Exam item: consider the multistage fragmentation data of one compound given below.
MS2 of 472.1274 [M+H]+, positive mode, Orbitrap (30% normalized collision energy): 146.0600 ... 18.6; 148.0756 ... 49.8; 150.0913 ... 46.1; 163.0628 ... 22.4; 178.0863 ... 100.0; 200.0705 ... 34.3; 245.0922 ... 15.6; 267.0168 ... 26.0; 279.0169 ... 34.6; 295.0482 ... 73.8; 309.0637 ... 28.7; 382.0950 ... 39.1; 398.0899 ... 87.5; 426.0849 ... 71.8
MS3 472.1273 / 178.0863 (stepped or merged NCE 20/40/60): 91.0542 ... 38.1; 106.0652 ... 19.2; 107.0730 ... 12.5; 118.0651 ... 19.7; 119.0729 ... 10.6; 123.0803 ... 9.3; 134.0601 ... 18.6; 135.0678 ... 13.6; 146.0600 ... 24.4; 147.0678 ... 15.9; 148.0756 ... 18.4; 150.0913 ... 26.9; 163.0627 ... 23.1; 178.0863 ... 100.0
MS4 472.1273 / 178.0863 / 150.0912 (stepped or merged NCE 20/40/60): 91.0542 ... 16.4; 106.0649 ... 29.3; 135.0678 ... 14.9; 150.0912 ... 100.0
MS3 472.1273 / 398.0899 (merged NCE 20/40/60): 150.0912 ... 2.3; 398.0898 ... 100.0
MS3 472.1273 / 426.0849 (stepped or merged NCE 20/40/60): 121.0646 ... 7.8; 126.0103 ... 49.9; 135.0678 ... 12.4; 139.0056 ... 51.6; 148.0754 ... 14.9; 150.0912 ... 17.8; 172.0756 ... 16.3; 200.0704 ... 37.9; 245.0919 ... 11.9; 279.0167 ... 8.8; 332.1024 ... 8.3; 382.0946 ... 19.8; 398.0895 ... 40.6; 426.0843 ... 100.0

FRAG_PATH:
C23H23ClN3O6+, minus C13H11ClN2O4 gives C10H12NO2+, minus CO gives C9H12NO+
C23H23ClN3O6+, minus C3H6O2 gives C20H17ClN3O4+
C23H23ClN3O6+, minus C2H6O gives C21H17ClN3O5+
Q: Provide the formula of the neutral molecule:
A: C23H22ClN3O6
Q: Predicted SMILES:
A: c1cccc(-n2nc(C(=O)OCC)c(OCC(=O)Nc3cc(C)ccc3OC)cc2=O)c1Cl
